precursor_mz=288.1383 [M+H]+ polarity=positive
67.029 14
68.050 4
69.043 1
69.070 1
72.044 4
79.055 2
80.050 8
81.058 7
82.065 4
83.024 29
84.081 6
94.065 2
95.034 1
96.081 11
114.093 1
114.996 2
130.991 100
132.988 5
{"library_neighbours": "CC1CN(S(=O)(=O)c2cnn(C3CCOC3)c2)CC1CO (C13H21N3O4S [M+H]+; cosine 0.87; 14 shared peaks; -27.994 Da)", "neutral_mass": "287.1304", "candidate_formulas": "C12H21N3O3S (+2.3 ppm), C7H16F3N7O2 (-2.6 ppm), C9H20ClF2N5O (-4.9 ppm), C10H18FN7S (-6.3 ppm), C12H24ClF2NS (+8.4 ppm); 25 CHNOPSFCl formulas within 10 ppm", "formula": "C12H21N3O3S", "fragments": "130.991 C3H3N2O2S+; 96.081 C6H10N+; 81.058 C5H7N+; 80.050 C5H6N+; 67.029 C3H3N2+", "smiles": "CC1CN(S(=O)(=O)c2cnn(C(C)C)c2)CC1CO", "instrument": "Bruker timsTOF Pro 2", "collision_energy": "60 eV", "ccs": "163.5"}
